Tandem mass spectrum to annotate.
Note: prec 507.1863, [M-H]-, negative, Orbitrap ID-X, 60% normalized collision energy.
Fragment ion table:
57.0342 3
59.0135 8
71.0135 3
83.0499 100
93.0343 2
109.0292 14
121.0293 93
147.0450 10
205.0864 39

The [M-H]- assignment implies a neutral mass of 507.1863 + 1.0073 = 508.1936 Da.
Formula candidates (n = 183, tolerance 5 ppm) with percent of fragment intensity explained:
C20H33ClN4O9 -0.1 ppm, 100%
C22H24N10O5 +0.9 ppm, 100%
C25H32O11 -1.7 ppm, 100%
Candidate C25H32O11 preferred (-1.7 ppm, RDBE 10); candidates such as C22H24N10O5 achieve the same coverage only with more heteroatom kinds.
Observed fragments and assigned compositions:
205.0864 C12H13O3-, loss of C13H18O8
147.0450 C9H7O2-, loss of C16H24O9
121.0293 C7H5O2-, loss of C18H26O9
109.0292 C6H5O2-, loss of C19H26O9
83.0499 C5H7O-, loss of C20H24O10
59.0135 C2H3O2-, loss of C23H28O9; acetate or sugar cross-ring ion
The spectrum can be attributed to Hirsutanonol5-O-glucoside, C25H32O11, O=C(CCc1ccc(O)c(O)c1)CC(CCc1ccc(O)c(O)c1)OC1OC(CO)C(O)C(O)C1O.
Other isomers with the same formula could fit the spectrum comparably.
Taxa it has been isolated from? Alnus serrulatoides, Alnus japonica and 3 more
